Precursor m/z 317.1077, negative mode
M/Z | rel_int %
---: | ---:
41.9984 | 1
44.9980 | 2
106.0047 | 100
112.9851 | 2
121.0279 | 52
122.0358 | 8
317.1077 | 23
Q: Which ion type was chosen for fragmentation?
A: [M-H]-
Q: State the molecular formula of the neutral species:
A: C15H18N4O2S
Q: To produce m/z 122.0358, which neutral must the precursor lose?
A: C10H13NOS
Q: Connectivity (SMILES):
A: Cc1nc(C#N)c(NCC(c2cccs2)N2CCOCC2)o1
Q: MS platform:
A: Orbitrap ID-X, MSn scans merged into one pseudo-MS2
Q: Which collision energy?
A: NCE 20/30/40/60 merged
